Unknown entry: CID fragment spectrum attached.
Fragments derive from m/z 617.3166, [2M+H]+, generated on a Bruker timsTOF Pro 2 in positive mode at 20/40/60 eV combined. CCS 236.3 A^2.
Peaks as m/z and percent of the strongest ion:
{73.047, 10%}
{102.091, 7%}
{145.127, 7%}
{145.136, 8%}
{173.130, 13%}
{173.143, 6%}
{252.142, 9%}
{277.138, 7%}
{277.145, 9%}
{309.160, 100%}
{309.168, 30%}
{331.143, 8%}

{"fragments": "309.160 C16H22FN2O3+; 173.130 C8H17N2O2+; 102.091 C5H12NO+", "formula": "C16H21FN2O3", "rdbe": "7", "groups": "amide, lactam, methoxy, benzene ring, aryl fluoride", "smiles": "COCCN1CCCN(C(=O)Cc2ccc(F)cc2)CC1=O"}
